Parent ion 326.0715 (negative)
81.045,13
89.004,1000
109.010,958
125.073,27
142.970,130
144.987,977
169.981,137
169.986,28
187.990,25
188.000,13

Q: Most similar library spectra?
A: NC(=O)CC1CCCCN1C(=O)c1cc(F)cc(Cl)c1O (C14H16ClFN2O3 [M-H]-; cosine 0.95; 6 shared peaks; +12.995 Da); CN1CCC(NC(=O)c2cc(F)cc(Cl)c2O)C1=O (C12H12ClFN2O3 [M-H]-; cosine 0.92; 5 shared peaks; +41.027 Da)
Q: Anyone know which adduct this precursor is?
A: [M-H]-
Q: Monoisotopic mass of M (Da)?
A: 327.0786
Q: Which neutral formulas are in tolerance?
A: C14H15ClFN3O3 (+0.5 ppm), C8H18F4N3O2PS (-1.7 ppm), C14H17NO6S (+3.4 ppm), C11H19ClFN3O3S (-9.8 ppm); 68 CHNOPSFCl formulas within 10 ppm
Q: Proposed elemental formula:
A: C14H15ClFN3O3
Q: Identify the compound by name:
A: 3-chloro-5-fluoro-2-hydroxy-N-{2-[3-(propan-2-yl)-1,2,4-oxadiazol-5-yl]ethyl}benzamide
Q: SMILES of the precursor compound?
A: CC(C)c1noc(CCNC(=O)c2cc(F)cc(Cl)c2O)n1
Q: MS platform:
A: Bruker timsTOF Pro 2
Q: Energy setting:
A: 60 eV
Q: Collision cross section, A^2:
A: 177.4
